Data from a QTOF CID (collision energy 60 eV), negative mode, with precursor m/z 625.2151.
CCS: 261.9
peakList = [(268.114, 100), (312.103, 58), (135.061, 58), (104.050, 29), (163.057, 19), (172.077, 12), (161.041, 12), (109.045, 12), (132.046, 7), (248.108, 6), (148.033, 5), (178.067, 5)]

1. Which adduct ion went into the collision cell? [2M-H]-
2. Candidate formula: C18H16FNO3
3. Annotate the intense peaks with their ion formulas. 268.114 C17H15FNO-, 135.061 C9H8F-, 104.050 C7H6N-
4. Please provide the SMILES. O=C(O)c1cccc(CNC(=O)C2CC2c2ccc(F)cc2)c1
